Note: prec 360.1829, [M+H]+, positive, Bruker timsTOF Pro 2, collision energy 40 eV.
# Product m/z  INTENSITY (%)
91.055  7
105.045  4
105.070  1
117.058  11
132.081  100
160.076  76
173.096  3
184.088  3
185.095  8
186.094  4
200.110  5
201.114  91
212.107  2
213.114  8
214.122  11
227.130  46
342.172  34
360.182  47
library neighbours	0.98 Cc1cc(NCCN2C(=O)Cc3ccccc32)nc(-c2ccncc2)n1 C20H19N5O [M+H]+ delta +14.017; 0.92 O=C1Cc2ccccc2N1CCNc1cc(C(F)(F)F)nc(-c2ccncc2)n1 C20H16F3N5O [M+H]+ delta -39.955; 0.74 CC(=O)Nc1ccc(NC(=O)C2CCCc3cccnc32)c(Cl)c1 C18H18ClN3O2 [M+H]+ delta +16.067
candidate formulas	C21H21N5O (+2.8 ppm), C15H28F3NO3S (+4.0 ppm), C19H31Cl2NO (-7.4 ppm); 49 CHNOPSFCl formulas within 10 ppm
formula	C21H21N5O
precursor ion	C21H22N5O+
fragments	201.114 C11H13N4+, 160.076 C10H10NO+, 132.081 C9H10N+
rdbe	14
smiles	c12ccccc1CC(=O)N2CCNc1cc(CC)nc(-c2ccncc2)n1
name	1-(2-{[6-ethyl-2-(pyridin-4-yl)pyrimidin-4-yl]amino}ethyl)-2,3-dihydro-1H-indol-2-one
